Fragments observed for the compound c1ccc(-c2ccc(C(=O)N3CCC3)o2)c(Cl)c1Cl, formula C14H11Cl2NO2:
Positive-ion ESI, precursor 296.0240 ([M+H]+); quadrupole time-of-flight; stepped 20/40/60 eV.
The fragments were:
113.039: 6%
148.008: 19% = C9H5Cl+
182.977: 100% = C9H5Cl2+
238.967: 55% = C11H5Cl2O2+
296.024: 56% = C14H12Cl2NO2+
